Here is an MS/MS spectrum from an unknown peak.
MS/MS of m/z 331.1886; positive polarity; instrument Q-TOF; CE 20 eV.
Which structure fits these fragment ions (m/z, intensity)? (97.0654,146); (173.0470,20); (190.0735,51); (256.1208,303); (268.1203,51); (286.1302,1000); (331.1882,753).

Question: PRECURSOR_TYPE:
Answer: [M+H]+
Question: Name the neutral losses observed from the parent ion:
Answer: C2H7N (dimethylamine or ethylamine) to 286.1302
Question: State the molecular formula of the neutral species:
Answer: C16H22N6O2
Question: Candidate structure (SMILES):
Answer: CN(C)C1(CNC(=O)c2ccnc(-n3cncn3)c2)CCOCC1
Question: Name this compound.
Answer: N-{[4-(dimethylamino)oxan-4-yl]methyl}-2-(1H-1,2,4-triazol-1-yl)pyridine-4-carboxamide
